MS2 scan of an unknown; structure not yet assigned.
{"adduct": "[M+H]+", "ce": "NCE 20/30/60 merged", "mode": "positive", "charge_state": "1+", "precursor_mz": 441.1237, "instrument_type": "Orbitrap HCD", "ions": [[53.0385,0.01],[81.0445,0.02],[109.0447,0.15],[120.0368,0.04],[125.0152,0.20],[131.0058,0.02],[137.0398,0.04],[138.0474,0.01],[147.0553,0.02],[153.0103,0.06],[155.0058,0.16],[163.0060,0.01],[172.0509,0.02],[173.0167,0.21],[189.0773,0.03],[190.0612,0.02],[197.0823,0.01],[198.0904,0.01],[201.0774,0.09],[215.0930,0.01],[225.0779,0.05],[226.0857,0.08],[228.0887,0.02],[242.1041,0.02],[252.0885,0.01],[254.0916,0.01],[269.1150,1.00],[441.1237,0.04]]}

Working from [M+H]+: M = 441.1237 - 1.0073 = 440.1164 Da.
Of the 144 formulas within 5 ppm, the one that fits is C21H18ClFN6O2 (+0.1 ppm, RDBE 15).
Interpretation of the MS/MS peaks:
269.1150 C13H13N6O+, loss of C8H6ClFO
201.0774 C10H9N4O+, loss of C11H10ClFN2O
173.0167 C8H7ClFO+, loss of C13H12N6O
155.0058 C8H5ClF+, loss of C13H14N6O2
153.0103 C8H6ClO+, loss of C13H13FN6O
125.0152 C7H6Cl+, loss of C14H13FN6O2; chlorobenzyl
109.0447 C7H6F+, loss of C14H13ClN6O2; fluorobenzyl
Pieces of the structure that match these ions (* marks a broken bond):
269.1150 *n1ccc(-c2ccnc(Nc3ccnn3C)n2)cc1=O
173.0167 *C(CO)c1ccc(Cl)c(F)c1
155.0058 *CC(*)c1ccc(Cl)c(F)c1
153.0103 *c1cc(C(*)CO)ccc1Cl
The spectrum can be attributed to Ravoxertinib, C21H18ClFN6O2, Cn1nccc1Nc1nccc(-c2ccn(C(CO)c3ccc(Cl)c(F)c3)c(=O)c2)n1.
